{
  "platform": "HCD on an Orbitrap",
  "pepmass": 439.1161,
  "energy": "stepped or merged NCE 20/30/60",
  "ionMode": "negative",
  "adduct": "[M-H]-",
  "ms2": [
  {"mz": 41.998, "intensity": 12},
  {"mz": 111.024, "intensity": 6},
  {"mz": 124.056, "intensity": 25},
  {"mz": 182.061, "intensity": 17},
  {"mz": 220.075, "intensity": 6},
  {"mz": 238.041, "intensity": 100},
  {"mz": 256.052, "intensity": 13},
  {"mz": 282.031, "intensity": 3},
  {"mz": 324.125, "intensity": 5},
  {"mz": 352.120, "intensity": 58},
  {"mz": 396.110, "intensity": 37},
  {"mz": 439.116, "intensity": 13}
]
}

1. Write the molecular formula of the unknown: C22H21ClN4O4
2. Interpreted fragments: 396.110 C21H19ClN3O3-; 352.120 C20H19ClN3O-; 41.998 CNO-
